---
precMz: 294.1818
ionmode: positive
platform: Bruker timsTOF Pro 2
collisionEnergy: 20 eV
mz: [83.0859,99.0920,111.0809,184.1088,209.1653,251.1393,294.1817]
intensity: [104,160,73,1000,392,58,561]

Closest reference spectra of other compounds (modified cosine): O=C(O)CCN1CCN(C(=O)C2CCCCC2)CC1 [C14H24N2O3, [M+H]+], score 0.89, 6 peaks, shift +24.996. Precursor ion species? [M+H-NH3]+. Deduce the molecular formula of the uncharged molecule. C15H26N4O3. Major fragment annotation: 251.1393 C13H19N2O3+; 209.1653 C12H21N2O+; 184.1088 C8H14N3O2+; 111.0809 C7H11O+; 99.0920 C5H11N2+; 83.0859 C6H11+. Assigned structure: NC(=O)NC(=O)CCN1CCN(C(=O)CC2CCCC2)CC1.
